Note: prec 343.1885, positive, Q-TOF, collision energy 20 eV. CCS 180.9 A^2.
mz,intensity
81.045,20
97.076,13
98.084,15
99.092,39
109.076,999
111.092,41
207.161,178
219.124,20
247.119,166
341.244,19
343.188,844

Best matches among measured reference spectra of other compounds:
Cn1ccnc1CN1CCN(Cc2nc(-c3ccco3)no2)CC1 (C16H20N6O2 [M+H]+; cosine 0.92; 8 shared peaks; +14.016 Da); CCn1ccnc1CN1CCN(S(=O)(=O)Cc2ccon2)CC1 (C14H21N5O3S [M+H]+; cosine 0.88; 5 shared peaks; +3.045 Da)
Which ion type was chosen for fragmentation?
[M+H]+
What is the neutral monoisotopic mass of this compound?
342.1804
Top-ranked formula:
C17H22N6O2
Which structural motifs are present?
tertiary amine; piperazine; furan; imidazole
Please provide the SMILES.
CCn1ccnc1CN1CCN(Cc2nc(-c3ccco3)no2)CC1
